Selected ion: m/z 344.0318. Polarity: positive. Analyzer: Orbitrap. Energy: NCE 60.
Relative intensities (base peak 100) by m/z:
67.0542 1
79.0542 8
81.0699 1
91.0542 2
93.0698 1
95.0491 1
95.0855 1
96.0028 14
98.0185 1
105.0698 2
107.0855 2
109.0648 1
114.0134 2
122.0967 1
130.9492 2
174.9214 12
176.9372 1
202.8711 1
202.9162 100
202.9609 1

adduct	[M+H]+
formula	C14H18BrNO2S
smiles	Cc1cc(C(=O)N2CCC3(CO)CCCC23)c(Br)s1
name	[(3aS,6aR)-1-(2-bromo-5-methylthiophene-3-carbonyl)-octahydrocyclopenta[b]pyrrol-3a-yl]methanol
